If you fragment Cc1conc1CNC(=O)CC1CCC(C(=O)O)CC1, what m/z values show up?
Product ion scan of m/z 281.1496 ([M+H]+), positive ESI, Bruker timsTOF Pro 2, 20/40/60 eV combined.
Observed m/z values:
79.0550(10)
81.0707(39)
95.0861(36)
96.0449(27)
113.0715(100)
123.0810(15)
235.1446(17)
263.1396(32)
CCS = 163.7
